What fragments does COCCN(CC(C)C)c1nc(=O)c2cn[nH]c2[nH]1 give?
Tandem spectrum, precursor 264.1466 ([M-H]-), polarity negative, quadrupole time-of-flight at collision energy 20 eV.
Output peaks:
MZ         Height
176.058    8
206.106    11
232.121    100
264.148    19
CCS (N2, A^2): 166.1
